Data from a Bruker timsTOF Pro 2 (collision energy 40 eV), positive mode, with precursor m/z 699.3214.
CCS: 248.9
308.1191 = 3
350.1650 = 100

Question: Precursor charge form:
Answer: [2M+H]+
Question: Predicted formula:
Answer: C16H23N5O2S
